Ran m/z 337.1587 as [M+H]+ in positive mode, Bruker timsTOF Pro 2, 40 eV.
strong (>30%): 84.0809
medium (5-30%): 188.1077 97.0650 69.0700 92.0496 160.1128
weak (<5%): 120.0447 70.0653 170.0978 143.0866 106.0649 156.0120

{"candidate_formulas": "C25H20O (0.0 ppm), C17H21F5O (+0.5 ppm), C17H24N2O3S (+2.0 ppm); 50 CHNOPSFCl formulas within 10 ppm", "formula": "C17H24N2O3S", "smiles": "O=C(Nc1cccc(S(=O)(=O)N2CCCCC2)c1)C1CCCC1"}
